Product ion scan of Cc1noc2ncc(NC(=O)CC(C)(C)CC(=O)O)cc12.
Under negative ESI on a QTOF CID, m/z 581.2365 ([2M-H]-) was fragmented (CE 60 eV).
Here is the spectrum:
#ProductMz	rel. int.	label
133.028	999
141.056	68	C7H9O3-
148.052	74	C7H6N3O-
160.016	399	C7H2N3O2-
190.062	332	C9H8N3O2-
205.098	89
230.093	207	C12H12N3O2-
246.124	190	C13H16N3O2-
272.104	134	C14H14N3O3-
290.114	743	C14H16N3O4-
CCS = 239.7
